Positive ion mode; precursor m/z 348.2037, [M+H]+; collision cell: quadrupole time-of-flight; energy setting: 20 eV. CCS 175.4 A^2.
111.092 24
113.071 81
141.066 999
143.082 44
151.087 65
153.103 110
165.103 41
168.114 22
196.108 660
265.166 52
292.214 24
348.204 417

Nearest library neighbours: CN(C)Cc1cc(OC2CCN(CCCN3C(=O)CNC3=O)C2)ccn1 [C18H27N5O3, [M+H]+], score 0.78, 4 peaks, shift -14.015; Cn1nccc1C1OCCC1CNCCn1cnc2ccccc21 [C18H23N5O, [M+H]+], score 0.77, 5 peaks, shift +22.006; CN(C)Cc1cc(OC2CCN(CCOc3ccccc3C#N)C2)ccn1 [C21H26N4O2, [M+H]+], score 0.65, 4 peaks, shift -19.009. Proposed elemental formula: C17H25N5O3. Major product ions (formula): 196.108 C9H14N3O2+; 153.103 C8H13N2O+; 151.087 C8H11N2O+; 141.066 C6H9N2O2+; 113.071 C5H9N2O+. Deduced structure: CCc1noc(COC2CN(CC3CCOC3c3ccnn3C)C2)n1.
